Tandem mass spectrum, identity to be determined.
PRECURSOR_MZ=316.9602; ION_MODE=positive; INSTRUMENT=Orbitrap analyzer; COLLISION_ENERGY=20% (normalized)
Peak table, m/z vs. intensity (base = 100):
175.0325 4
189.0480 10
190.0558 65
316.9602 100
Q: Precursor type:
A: [M+H]+
Q: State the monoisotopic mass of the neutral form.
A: 315.9531
Q: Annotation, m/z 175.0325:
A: C9H7N2S+
Q: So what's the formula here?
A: C10H9IN2S
Q: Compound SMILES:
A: Cc1sc(C)c(-c2ccncn2)c1I
Q: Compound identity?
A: 4-(4-iodo-2,5-dimethyl-3-thienyl)pyrimidine
